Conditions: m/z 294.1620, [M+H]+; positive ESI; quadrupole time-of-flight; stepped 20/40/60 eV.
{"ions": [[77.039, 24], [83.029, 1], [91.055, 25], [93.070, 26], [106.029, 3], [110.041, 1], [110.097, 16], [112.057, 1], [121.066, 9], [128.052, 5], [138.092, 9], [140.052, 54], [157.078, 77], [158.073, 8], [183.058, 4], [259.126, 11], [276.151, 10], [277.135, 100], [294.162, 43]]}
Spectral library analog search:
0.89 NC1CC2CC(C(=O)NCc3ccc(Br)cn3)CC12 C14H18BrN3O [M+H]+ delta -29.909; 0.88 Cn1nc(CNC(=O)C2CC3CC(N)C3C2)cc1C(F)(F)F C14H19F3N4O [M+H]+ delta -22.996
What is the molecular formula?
C15H20FN3O2
Predicted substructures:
amide; methoxy; primary amine; pyridine; aryl fluoride
What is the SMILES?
COc1ccnc(CNC(=O)C2CC3CC(N)C3C2)c1F
Proposed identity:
6-amino-N-[(3-fluoro-4-methoxypyridin-2-yl)methyl]bicyclo[3.2.0]heptane-3-carboxamide
